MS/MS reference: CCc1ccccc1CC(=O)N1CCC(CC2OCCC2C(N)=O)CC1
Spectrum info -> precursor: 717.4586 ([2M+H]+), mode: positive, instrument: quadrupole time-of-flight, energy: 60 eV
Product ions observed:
strong (>30%): 213.161 [C11H21N2O2+] 359.233
medium (5-30%): 119.087 [C9H11+] 147.093 [C9H11N2+] 195.149 196.133 197.134 314.212 [C20H28NO2+]
Collision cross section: 270.6
